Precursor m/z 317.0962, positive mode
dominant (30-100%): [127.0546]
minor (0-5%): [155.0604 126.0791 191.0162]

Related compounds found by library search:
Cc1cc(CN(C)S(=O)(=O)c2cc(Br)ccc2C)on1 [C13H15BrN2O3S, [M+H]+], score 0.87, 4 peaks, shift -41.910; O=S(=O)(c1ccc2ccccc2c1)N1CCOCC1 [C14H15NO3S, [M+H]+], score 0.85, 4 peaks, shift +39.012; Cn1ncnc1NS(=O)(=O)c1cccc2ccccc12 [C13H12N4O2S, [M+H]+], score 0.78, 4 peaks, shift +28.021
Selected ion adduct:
[M+H]+
Mass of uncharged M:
316.0882
Q: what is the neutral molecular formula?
C16H16N2O3S
Fragment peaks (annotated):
127.0546 C10H7+, 126.0791 C6H10N2O+
Moieties:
sulfone; benzene ring
Exam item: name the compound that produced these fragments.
5-[(naphthalene-2-sulfonyl)methyl]-3-(propan-2-yl)-1,2,4-oxadiazole
Enter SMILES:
CC(C)c1noc(CS(=O)(=O)c2ccc3ccccc3c2)n1
Instrument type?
Bruker timsTOF Pro 2
Which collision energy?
40 eV
CCS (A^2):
173.8
